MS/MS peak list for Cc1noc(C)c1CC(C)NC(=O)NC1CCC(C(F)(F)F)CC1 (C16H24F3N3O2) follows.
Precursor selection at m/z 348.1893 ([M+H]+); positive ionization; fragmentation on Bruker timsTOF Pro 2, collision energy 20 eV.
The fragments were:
96.0815 4 "C6H10N+"
138.0922 75
155.1187 100 "C8H15N2O+"
168.1003 89 "C7H13F3N+"
181.0978 31 "C9H13N2O2+"
348.1900 56 "C16H25F3N3O2+"
Collision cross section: 201.4
